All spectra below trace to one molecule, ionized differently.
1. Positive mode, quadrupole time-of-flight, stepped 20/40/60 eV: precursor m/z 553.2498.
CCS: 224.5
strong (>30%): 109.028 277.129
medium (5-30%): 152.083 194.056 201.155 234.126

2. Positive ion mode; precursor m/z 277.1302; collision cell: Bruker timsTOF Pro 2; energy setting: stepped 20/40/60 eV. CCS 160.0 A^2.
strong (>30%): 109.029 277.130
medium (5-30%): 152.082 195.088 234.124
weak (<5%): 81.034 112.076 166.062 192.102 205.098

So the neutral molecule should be 276.1213 from 553.2498 as [2M+H]+; 276.1229 from 277.1302 as [M+H]+.
From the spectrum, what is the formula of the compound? C13H16N4O3. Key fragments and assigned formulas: from the [2M+H]+ precursor, 277.129 C13H17N4O3+, 152.083 C7H10N3O+, 109.028 C6H5O2+. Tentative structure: Cc1cocc1C(=O)N1CCCC(c2nnc(N)o2)C1. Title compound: 5-[1-(4-methylfuran-3-carbonyl)piperidin-3-yl]-1,3,4-oxadiazol-2-amine.
